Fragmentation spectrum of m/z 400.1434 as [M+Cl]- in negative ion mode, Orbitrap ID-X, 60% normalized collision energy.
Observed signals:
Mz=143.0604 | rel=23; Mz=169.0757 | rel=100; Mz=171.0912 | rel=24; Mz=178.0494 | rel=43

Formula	C21H23N3O3
Smiles	COC(=O)c1cc(CNC(C)c2ncc(-c3ccccc3)[nH]2)ccc1OC
